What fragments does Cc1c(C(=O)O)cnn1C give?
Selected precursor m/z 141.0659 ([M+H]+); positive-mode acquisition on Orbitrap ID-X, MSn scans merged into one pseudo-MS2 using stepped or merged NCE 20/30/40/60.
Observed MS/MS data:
41.0259	2
42.0338	10
54.0337	3
56.0493	32
70.0649	4
86.0036	9
95.0603	3 (C5H7N2+)
97.0759	75 (C5H9N2+)
123.0551	17 (C6H7N2O+)
141.0656	100 (C6H9N2O2+)
